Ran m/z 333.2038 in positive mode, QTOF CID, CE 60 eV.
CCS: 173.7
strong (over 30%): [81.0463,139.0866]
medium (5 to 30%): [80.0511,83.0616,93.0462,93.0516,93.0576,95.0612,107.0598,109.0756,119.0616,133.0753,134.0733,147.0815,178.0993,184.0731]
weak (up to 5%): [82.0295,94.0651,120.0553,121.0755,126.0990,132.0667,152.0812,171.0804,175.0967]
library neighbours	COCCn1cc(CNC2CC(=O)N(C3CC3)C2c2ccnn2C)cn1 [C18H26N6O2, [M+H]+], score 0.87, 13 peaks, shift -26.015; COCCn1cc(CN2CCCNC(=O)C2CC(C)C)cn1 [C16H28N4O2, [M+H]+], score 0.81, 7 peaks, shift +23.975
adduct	[M+H]+
formula	C16H24N6O2
precursor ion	C16H25N6O2+
fragments	139.0866 C7H11N2O+, 133.0753 C8H9N2+, 119.0616 C7H7N2+, 109.0756 C6H9N2+, 107.0598 C6H7N2+, 95.0612 C5H7N2+, 83.0616 C4H7N2+, 81.0463 C4H5N2+
smiles	COCCn1cc(CNC2CC(=O)N(C)C2c2ccnn2C)cn1
